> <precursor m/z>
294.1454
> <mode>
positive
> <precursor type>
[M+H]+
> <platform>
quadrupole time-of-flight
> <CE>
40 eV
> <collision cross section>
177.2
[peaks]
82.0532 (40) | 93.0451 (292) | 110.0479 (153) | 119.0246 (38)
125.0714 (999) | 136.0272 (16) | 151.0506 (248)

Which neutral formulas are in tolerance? C14H25ClFNS (+0.3 ppm), C14H19N3O4 (+1.9 ppm), C13H24ClNO4 (-4.3 ppm), C9H20ClN7O2 (+4.9 ppm); 20 CHNOPSFCl formulas within 10 ppm. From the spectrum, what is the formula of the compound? C14H19N3O4. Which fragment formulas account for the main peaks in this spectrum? 151.0506 C7H7N2O2+, 125.0714 C6H9N2O+, 93.0451 C5H5N2+. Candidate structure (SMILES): n1ccc(NC(=O)NC2CCC(C(=O)O)CC2)cc1OC.
